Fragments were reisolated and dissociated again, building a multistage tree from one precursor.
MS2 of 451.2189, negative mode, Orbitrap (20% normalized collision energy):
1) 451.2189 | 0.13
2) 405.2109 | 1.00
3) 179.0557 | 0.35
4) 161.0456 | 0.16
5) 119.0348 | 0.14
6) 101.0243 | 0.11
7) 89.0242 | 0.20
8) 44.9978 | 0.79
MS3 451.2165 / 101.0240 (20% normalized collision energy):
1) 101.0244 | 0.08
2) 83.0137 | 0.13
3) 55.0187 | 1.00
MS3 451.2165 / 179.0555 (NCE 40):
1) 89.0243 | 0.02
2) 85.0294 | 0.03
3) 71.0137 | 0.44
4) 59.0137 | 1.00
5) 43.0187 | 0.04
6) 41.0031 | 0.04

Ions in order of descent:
C20H35O11-, minus C16H30O8 gives C4H5O3-
C20H35O11-, minus C14H24O5 gives C6H11O6-
ADDUCT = [M+HCOO]-
FORMULA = C19H34O9
CLASS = Lipids and lipid-like molecules > Prenol lipids > Terpene glycosides
SMILES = CC(O)C=CC1(O)C(C)C(OC2OC(CO)C(O)C(O)C2O)C(O)CC1(C)C
REPORTED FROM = Annona muricata
